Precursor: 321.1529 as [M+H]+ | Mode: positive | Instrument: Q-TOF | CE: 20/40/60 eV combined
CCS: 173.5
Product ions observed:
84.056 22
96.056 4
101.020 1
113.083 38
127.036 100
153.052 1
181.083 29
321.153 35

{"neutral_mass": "320.1449", "formula": "C16H18F2N4O", "name": "1-(2,4-difluorophenyl)-N-[(4-methyl-4H-1,2,4-triazol-3-yl)methyl]cyclopentane-1-carboxamide", "smiles": "Cn1cnnc1CNC(=O)C1(c2ccc(F)cc2F)CCCC1"}
